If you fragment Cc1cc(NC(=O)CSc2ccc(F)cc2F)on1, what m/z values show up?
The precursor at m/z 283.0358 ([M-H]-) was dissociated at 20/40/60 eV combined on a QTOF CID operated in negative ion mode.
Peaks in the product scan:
strong (>30%): 144.993 [C6H3F2S-] 181.000 [C8H4FNOS-]
medium (5-30%): 93.015 [C6H2F-] 263.030 [C12H8FN2O2S-] 151.997 [C7H3FNS-] 113.021 [C6H3F2-] 184.988 [C8H3F2OS-] 124.987 [C6H2FS-] 104.980 [C6HS-] 156.992 [C7H3F2S-] 283.036 [C12H9F2N2O2S-] 179.993 [C8H3FNOS-]
weak (<5%): 221.019 [C10H6FN2OS-] 222.003 136.020 167.993 73.008 [C6H-] 97.040 [C4H5N2O-] 154.013 [C7H5FNS-] 139.002 [C7H4FS-]
